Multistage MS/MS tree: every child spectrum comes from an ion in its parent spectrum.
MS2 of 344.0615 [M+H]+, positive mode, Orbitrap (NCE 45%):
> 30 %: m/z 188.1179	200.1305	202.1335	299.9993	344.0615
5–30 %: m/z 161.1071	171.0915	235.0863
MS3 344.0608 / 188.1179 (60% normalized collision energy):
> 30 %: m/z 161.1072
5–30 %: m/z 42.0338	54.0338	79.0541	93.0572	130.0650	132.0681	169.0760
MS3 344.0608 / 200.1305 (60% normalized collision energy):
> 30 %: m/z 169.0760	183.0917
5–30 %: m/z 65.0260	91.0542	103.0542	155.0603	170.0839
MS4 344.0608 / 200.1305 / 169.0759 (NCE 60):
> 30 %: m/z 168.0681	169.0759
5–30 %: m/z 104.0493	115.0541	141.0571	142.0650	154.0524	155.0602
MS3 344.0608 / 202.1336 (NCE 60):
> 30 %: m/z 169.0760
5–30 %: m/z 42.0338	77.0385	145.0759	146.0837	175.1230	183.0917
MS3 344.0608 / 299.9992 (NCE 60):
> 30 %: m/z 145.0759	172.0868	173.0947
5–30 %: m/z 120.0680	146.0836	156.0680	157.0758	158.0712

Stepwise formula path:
C13H19IN3+, minus C2H5I gives C11H14N3+
C13H19IN3+, minus H3IN gives C13H16N2+, minus C2H7 gives C11H9N2+
C13H19IN3+, minus CH3I gives C12H16N3+
C13H19IN3+, minus C3H8 gives C10H11IN3+
formula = C13H18IN3
name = 3-iodo-2,5-dimethyl-7-(pentan-3-yl)pyrazolo[1,5-a]pyrimidine
smiles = CCC(CC)c1cc(C)nc2c(I)c(C)nn12
